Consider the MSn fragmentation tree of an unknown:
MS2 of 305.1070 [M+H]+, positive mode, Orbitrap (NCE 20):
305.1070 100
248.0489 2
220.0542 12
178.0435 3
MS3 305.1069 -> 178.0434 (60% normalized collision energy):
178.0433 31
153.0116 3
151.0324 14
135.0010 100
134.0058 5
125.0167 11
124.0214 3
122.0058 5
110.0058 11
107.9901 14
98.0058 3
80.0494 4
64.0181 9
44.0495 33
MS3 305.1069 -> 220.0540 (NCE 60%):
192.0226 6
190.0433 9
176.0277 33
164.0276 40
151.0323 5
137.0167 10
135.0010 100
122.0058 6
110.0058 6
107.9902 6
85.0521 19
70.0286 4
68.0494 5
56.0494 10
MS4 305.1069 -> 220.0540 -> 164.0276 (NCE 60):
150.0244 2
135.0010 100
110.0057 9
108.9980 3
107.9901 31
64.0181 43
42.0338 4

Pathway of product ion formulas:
C14H17N4O2S+ -(C6H9NO2)-> C8H8N3S+
C14H17N4O2S+ -(C4H7NO)-> C10H10N3OS+ -(C3H4O)-> C7H6N3S+
1. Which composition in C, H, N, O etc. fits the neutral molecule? C14H16N4O2S
2. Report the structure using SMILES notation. O=C(NC1CC1)C1CN(c2ncnc3sccc23)CCO1
